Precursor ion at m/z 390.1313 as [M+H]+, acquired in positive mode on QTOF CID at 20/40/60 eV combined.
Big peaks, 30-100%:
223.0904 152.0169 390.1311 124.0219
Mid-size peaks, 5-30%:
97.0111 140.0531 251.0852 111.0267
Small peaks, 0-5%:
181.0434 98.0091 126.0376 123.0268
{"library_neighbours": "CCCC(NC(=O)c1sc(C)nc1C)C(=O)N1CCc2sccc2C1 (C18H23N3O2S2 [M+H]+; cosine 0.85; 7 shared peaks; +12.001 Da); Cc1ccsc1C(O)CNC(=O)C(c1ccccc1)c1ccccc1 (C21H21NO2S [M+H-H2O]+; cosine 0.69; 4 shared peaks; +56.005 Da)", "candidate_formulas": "C10H25FN7O2PS2 (+1.9 ppm), C17H28NO3PS2 (-2.1 ppm), C19H23N3O2S2 (+2.2 ppm), C10H22Cl2FN9O2 (-4.4 ppm); 124 CHNOPSFCl formulas within 10 ppm", "formula": "C19H23N3O2S2", "fragments": "223.0904 C11H15N2OS+, 152.0169 C7H6NOS+, 140.0531 C7H10NS+, 124.0219 C6H6NS+, 97.0111 C5H5S+", "smiles": "CCCC(NC(=O)c1scnc1C1CC1)C(=O)N1CCc2sccc2C1"}
